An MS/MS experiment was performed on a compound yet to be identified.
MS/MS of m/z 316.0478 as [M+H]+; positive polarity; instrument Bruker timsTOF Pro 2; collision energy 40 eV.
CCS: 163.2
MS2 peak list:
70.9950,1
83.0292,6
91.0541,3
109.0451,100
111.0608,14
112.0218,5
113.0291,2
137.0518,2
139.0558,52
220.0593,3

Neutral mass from [M+H]+: 316.0478 - 1.0073 = 315.0405 Da.
Exam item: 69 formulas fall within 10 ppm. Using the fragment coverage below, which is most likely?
C13H14FNO3S2 +1.9 ppm, 100%
C10H7F2N5O5 -3.2 ppm, 100%
C8H6F5N5O3 +4.6 ppm, 100%
C14H7F2N5S +4.8 ppm, 100%
C13H14FNO3S2 and C10H7F2N5O5 explain the fragments about equally well. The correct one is C13H14FNO3S2 (+1.9 ppm, RDBE 7).
Explained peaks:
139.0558 C8H8FO+, loss of C5H7NO2S2
112.0218 C5H6NS+, loss of C8H9FO3S
111.0608 C7H8F+, loss of C6H7NO3S2
109.0451 C7H6F+, loss of C6H9NO3S2; fluorobenzyl
83.0292 C5H4F+, loss of C8H11NO3S2
Structure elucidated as COc1ccc(F)cc1CS(=O)(=O)Cc1csc(C)n1; its formula is C13H14FNO3S2.
